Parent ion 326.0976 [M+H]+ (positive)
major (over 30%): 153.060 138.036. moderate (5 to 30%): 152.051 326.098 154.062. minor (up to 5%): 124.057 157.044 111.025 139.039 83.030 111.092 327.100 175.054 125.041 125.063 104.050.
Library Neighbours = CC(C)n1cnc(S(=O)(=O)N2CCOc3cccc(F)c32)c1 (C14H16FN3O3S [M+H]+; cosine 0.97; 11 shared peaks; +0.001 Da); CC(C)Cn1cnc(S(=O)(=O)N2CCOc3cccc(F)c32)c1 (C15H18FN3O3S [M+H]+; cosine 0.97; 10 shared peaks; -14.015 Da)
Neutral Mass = 325.0896
Formula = C14H16FN3O3S
Fragments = 152.051 C8H7FNO+, 138.036 C7H5FNO+, 124.057 C7H7FN+
Groups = aniline nitrogen; sulfonamide; benzene ring; imidazole; aryl fluoride
Smiles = C1CN(S(=O)(=O)c2cn(C(C)C)cn2)c2ccc(F)cc2O1
Instrument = Bruker timsTOF Pro 2
Collision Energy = stepped 20/40/60 eV
Ccs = 168.8
